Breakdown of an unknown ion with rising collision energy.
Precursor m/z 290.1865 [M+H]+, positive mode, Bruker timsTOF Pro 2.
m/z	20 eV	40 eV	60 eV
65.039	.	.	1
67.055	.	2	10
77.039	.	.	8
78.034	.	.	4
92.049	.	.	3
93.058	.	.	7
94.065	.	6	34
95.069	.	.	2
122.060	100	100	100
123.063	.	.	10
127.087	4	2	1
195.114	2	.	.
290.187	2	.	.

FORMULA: C16H23N3O2
NAME: N-[1-(1,5-dimethyl-1H-pyrrole-2-carbonyl)piperidin-4-yl]cyclopropanecarboxamide
SMILES: Cc1ccc(C(=O)N2CCC(NC(=O)C3CC3)CC2)n1C
